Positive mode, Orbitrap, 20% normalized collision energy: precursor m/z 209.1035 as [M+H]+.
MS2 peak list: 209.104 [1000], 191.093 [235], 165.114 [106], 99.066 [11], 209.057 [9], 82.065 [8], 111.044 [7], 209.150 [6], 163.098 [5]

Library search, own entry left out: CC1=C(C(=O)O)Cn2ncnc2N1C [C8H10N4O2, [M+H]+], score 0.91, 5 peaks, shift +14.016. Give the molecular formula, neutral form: C9H12N4O2. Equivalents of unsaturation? 6. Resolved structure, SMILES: CC1=C(C(=O)O)C(C)n2ncnc2N1C.
